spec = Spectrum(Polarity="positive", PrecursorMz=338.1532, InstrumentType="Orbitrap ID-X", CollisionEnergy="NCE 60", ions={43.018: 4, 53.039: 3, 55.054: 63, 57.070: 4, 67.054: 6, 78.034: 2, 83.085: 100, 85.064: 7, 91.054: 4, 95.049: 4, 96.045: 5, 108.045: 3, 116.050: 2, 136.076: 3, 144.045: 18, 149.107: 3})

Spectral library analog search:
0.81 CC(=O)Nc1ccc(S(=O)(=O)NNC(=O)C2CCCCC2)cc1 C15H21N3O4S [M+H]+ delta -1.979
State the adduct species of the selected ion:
[M+H]+
Monoisotopic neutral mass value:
337.1445
Neutral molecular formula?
C18H24ClNO3
Q: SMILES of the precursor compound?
O=C(Nc1cc(Cl)ccc1OCC1CCCO1)C1CCCCC1
